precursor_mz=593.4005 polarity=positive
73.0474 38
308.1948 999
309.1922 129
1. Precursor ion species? [2M+Na]+
2. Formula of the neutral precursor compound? C14H27N3O3
3. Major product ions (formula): 308.1948 C14H27N3NaO3+
4. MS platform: Bruker timsTOF Pro 2
5. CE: 60 eV
6. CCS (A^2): 223.5
